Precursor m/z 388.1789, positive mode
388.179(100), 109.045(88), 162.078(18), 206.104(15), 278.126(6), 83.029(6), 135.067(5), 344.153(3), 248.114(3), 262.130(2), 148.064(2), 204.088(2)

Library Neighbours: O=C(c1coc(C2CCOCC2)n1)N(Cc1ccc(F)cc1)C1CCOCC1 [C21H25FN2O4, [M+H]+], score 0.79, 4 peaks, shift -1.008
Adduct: [M+H]+
Candidate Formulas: C19H22FN5O3 (+2.5 ppm), C19H30FNO2S2 (+3.7 ppm), C15H26F4N3O2P (+4.5 ppm), C17H32Cl2FNO3 (-7.0 ppm); 82 CHNOPSFCl formulas within 10 ppm
Formula: C19H22FN5O3
Diagnostic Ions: 109.045 = fluorobenzyl
Smiles: OC(COCc1ccccc1F)Cn1cnc2c(N3CCOCC3)ncnc21
Instrument: Bruker timsTOF Pro 2
Collision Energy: 20/40/60 eV combined
Ccs: 188.9
